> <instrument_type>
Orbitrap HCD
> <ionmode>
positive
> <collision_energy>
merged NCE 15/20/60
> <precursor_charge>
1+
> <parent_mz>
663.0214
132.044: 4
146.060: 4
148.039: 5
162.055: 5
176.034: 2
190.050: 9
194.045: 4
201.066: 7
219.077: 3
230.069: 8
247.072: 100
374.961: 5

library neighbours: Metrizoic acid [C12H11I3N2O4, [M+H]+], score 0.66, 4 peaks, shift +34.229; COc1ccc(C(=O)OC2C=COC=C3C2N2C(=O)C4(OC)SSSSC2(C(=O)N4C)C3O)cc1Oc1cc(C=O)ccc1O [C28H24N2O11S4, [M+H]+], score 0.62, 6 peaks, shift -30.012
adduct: [M+H]+
neutral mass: 662.0157
formula: C27H22N2O10S4
fragments: 247.072 C12H11N2O4+, 219.077 C11H11N2O3+, 201.066 C11H9N2O2+, 194.045 C9H8NO4+
smiles: COc1ccc(C(=O)OC2C=COC=C3C2N2C(=O)C4SSSSC2(C(=O)N4C)C3O)cc1Oc1cc(C=O)ccc1O
name: Secoemestrin C
reported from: Aspergillus foveolatus
